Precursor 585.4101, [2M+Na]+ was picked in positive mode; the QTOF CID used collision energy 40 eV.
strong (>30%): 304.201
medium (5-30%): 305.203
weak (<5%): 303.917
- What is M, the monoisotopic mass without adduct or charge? 281.2103
- Give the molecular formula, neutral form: C15H27N3O2
